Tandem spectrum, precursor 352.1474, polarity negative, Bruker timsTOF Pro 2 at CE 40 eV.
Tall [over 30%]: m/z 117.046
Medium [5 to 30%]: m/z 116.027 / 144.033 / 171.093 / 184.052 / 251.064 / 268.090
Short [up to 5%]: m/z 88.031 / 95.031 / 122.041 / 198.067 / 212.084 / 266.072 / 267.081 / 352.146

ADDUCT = [M-H]-
NEUTRAL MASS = 353.1540
PRECURSOR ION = C20H19FN3O2-
FRAGMENTS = 268.090 C15H11FN3O-, 251.064 C15H8FN2O-, 144.033 C8H4N2O-, 117.046 C7H5N2-
FORMULA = C20H20FN3O2
RDBE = 12
GROUPS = amide, benzene ring, pyrazole, aryl fluoride
SMILES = O=C(c1n[nH]c2ccccc12)N(Cc1cccc(F)c1)CC1CCCO1
NAME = N-[(3-fluorophenyl)methyl]-N-[(oxolan-2-yl)methyl]-1H-indazole-3-carboxamide
